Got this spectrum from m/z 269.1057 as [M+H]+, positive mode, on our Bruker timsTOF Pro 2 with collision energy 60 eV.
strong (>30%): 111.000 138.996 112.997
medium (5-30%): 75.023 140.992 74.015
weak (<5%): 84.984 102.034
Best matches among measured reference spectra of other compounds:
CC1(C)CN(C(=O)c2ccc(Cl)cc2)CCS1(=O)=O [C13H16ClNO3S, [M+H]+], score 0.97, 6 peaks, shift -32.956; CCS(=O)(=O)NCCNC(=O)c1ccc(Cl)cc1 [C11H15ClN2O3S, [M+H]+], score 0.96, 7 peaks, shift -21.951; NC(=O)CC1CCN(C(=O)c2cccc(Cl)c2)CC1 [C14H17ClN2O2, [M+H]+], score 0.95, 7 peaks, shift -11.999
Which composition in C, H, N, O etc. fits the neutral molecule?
C13H17ClN2O2
Structure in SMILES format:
CC(N)C1CN(C(=O)c2ccccc2Cl)CCO1
